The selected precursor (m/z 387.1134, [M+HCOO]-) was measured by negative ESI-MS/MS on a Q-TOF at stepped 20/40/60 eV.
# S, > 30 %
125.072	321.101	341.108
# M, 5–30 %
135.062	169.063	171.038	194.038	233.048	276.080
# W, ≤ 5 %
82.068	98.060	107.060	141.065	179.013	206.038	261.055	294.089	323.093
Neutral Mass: 342.1146
Precursor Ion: C17H21ClFN2O5-
Fragments: 341.108 C16H19ClFN2O3-; 321.101 C16H18ClN2O3-; 276.080 C15H15ClNO2-; 233.048 C12H10ClN2O-; 194.038 C10H9ClNO-; 171.038 C9H9ClF-; 135.062 C9H8F-; 125.072 C6H9N2O-
Neutral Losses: CH2O2 (formic acid from the adduct) to 341.108
Formula: C16H20ClFN2O3
Groups: amide; alcohol; benzene ring; piperidine; aryl fluoride; aryl chloride
Name: 1-[2-(4-chloro-2-fluorophenyl)-2-methylpropanoyl]-3-hydroxypiperidine-3-carboxamide
Smiles: CC(C)(C(=O)N1CCCC(O)(C(N)=O)C1)c1ccc(Cl)cc1F
